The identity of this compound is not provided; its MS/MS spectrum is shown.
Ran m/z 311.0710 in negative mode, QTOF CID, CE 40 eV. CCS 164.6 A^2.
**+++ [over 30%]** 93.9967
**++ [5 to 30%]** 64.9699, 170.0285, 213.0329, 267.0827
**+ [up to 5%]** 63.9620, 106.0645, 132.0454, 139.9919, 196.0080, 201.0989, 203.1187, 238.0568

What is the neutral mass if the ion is [M-H]-? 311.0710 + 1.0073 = 312.0783 Da.
The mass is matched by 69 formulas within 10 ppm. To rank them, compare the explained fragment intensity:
C13H16N2O5S +0.9 ppm, 100%
C10H17FN2O6S -2.8 ppm, 99%
C11H18F2N2O2S2 +1.6 ppm, 98%
C8H17ClN6O3S +3.7 ppm, 95%
Candidate C13H16N2O5S preferred (+0.9 ppm, RDBE 7); candidates such as C10H17FN2O6S achieve the same coverage only with more heteroatom kinds.
My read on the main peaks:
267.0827 C12H15N2O3S-, loss of carbon dioxide (CO2)
213.0329 C8H9N2O3S-, loss of C5H6O2
170.0285 C7H8NO2S-, loss of C6H7NO3
93.9967 CH4NO2S-, loss of C12H11NO3
64.9699 HO2S-, loss of C13H14N2O3
Structure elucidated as CNS(=O)(=O)c1cccc(C(=O)N2CCC(C(=O)O)C2)c1; its formula is C13H16N2O5S.
